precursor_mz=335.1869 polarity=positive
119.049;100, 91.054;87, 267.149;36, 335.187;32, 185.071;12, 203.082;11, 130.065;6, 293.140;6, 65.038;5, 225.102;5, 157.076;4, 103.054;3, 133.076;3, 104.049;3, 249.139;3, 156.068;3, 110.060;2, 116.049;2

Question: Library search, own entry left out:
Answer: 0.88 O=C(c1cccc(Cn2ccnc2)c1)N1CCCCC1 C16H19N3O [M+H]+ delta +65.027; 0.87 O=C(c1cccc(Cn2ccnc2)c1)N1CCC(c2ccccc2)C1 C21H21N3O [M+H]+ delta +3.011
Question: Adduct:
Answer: [M+H]+
Question: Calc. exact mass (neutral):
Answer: 334.1794
Question: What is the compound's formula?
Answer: C20H22N4O
Question: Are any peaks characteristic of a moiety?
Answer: 91.054 = benzyl/tropylium
Question: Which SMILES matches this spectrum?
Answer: C(=O)(c1cccc(Cn2ccnc2)c1)N(Cc1ccccn1)C(C)C
Question: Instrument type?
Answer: Orbitrap ID-X
Question: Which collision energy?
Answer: NCE 20/30/60 merged
